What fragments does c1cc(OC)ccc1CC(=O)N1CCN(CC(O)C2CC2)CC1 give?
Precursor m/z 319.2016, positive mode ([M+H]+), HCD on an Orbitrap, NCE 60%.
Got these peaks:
strong (30-100%): m/z 121.064 [C8H9O+]
medium (5-30%): m/z 56.049 [C3H6N+] / 70.065 [C4H8N+] / 99.091 [C5H11N2+] / 110.096 [C7H12N+] / 153.138 [C9H17N2+]
weak (0-5%): m/z 44.049 [C2H6N+] / 67.054 [C5H7+] / 68.049 [C4H6N+] / 71.060 / 82.065 [C5H8N+] / 84.068 [C4H8N2+] / 91.054 [C7H7+] / 97.076 [C5H9N2+] / 98.096 [C6H12N+] / 124.112 [C8H14N+] / 147.080 / 218.118 [C13H16NO2+]
